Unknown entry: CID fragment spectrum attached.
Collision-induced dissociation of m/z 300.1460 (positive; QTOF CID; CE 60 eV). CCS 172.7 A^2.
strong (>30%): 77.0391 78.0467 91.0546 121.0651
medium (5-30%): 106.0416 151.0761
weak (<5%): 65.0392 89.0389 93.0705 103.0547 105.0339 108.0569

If [M+H]+ is correct, the neutral compound is 300.1460 - 1.0073 = 299.1387 Da.
formula_candidates=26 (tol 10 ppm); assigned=C15H17N5O2; error=+1.7 ppm; rdbe=10
Assign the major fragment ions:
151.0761 C9H11O2+, loss of C6H7N5
121.0651 C8H9O+, loss of C7H9N5O; methoxybenzyl
105.0339 C7H5O+, loss of C8H13N5O
91.0546 C7H7+, loss of C8H11N5O2; benzyl/tropylium
78.0467 C6H6+, loss of C9H12N5O2
77.0391 C6H5+, loss of C9H13N5O2; phenyl
Substructure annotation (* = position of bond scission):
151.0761 *Cc1ccc(OC)cc1OC
Structure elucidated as COc1ccc(CN(C)c2ccc3nncn3n2)c(OC)c1; its formula is C15H17N5O2.
